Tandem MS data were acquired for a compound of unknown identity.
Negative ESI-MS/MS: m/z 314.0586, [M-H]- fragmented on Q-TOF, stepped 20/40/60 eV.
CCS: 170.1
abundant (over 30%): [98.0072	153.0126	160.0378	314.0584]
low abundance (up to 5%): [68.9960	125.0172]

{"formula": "C13H12F3N3OS", "rdbe": "8", "name": "2-methyl-N-[(4-methyl-1,3-thiazol-2-yl)methyl]-6-(trifluoromethyl)pyridine-3-carboxamide", "smiles": "Cc1csc(CNC(=O)c2ccc(C(F)(F)F)nc2C)n1"}
